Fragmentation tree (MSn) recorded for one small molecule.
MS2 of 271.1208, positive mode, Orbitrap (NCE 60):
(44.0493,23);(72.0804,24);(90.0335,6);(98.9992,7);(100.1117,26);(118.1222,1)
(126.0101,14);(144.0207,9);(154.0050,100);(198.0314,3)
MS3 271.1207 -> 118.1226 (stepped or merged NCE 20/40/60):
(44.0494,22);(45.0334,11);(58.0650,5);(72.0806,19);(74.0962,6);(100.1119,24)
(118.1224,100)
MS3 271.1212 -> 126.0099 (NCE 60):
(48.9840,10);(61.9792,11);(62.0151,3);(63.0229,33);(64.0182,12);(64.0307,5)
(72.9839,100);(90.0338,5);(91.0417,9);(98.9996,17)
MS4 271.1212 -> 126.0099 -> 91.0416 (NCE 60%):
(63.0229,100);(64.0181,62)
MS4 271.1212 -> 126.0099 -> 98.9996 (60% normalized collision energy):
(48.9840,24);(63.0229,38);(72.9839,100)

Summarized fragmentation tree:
C13H20ClN2O2+ -(C7H4ClNO)-> C6H16NO+
C13H20ClN2O2+ -(C7H15NO2)-> C6H5ClN+ -(Cl)-> C6H5N+
C13H20ClN2O2+ -(C7H15NO2)-> C6H5ClN+ -(CHN)-> C5H4Cl+
So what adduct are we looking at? [M+H]+. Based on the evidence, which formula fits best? C13H19ClN2O2. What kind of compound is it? Benzoic acids and derivatives. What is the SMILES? CCN(CC)CCOC(=O)c1ccc(N)cc1Cl. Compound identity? Chloroprocaine.
